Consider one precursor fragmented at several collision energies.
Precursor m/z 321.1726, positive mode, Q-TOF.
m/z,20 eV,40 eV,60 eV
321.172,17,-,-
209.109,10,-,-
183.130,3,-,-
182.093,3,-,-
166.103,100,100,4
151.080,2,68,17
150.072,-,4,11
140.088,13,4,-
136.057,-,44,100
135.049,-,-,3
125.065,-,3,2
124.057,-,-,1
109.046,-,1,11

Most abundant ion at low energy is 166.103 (C10H13FN+); at high energy it is 136.057 (C8H7FN+).
ADDUCT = [M+H]+
FRAGMENTS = 166.103 C10H13FN+, 151.080 C9H10FN+, 150.072 C9H9FN+, 140.088 C8H11FN+, 136.057 C8H7FN+, 109.046 C7H6F+
FORMULA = C16H21FN4O2
SMILES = Cc1cc(CNC(=O)NC(C)c2cc(F)ccc2N(C)C)on1
